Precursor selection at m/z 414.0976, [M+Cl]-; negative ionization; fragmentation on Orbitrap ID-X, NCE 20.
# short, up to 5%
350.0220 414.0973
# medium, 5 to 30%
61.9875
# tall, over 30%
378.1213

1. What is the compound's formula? C18H22ClN3O4
2. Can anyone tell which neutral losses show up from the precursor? ClH (hydrogen chloride) to 378.1213
3. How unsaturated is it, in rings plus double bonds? 9
4. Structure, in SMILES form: COc1cc(CNC(=O)c2n[nH]c3c2CC(C)OC3C)cc(Cl)c1OC
